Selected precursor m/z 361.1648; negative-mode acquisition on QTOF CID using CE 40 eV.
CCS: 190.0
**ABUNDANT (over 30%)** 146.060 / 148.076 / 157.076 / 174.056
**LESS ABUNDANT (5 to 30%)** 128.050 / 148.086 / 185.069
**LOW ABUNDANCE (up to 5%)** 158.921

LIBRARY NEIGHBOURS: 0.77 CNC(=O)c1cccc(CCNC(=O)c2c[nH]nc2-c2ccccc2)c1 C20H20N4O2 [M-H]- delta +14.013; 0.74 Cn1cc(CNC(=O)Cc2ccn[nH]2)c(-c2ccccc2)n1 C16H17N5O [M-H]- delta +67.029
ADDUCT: [M-H]-
FORMULA: C21H22N4O2
FRAGMENTS: 174.056 C10H8NO2-, 157.076 C10H9N2-, 148.076 C9H10NO-, 146.060 C9H8NO-, 128.050 C9H6N-
SMILES: CNC(=O)c1cccc(CCNC(=O)c2cn(C)nc2-c2ccccc2)c1
